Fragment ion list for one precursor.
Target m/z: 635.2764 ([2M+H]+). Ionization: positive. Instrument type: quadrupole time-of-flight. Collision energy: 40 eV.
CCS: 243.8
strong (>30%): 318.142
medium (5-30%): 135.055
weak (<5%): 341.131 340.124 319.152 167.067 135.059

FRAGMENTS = 135.055 C7H7N2O+
FORMULA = C17H17F2N3O
SMILES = O=C(c1n[nH]c2c1CCC2)N1CCCC1c1ccc(F)c(F)c1
